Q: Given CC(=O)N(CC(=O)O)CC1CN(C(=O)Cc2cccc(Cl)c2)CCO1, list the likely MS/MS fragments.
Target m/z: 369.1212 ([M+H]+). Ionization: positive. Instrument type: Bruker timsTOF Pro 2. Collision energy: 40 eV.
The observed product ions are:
S over 30%	100.0758	112.0759	114.0553	125.0156	175.1077	238.0638	281.1050
M 5 to 30%	86.0602
